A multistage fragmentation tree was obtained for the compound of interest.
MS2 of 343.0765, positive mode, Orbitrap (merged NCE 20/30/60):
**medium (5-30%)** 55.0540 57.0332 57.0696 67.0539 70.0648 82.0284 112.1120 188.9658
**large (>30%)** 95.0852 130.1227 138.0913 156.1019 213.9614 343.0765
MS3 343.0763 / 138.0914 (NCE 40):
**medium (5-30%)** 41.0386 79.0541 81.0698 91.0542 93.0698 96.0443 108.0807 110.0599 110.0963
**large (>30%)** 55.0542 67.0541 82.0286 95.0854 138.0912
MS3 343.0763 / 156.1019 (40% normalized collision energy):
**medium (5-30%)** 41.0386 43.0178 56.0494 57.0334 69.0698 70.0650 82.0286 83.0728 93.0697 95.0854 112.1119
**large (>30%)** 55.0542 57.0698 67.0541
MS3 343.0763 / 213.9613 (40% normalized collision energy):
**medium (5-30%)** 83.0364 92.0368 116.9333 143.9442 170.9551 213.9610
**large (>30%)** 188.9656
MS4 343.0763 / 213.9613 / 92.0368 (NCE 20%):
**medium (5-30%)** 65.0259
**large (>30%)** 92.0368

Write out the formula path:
C13H20BrN4O2+, minus C5H8BrN3O gives C8H12NO+
C13H20BrN4O2+, minus C5H6BrN3 gives C8H14NO2+
C13H20BrN4O2+, minus C7H15NO gives C6H5BrN3O+, minus CHBrNO gives C5H4N2+
{"adduct": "[M+H]+", "formula": "C13H19BrN4O2", "smiles": "CC1(C)CN(C(=O)NCc2ncc(Br)cn2)CCC1O"}
